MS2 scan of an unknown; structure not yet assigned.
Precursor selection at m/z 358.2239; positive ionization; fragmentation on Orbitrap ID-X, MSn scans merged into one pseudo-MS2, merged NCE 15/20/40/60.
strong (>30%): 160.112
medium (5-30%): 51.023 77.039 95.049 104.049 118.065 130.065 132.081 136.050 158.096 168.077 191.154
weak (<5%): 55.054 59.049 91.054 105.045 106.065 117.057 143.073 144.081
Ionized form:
[M+H]+
Uncharged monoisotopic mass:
357.2165
Annotated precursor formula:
C19H28N5O2+
What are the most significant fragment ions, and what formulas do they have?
160.112 C11H14N+, 132.081 C9H10N+, 104.049 C7H6N+, 95.049 C6H7O+, 77.039 C6H5+
Peak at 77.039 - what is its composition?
C6H5+
Loss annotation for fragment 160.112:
C8H14N4O2
Which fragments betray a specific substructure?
77.039 = phenyl
State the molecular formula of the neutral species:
C19H27N5O2
Number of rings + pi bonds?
9
functional_groups:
methoxy, aniline nitrogen, urea, benzene ring, piperidine, pyrazole
Elucidated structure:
COCCn1ccc(NC(=O)N(C)C2CCCN(c3ccccc3)C2)n1
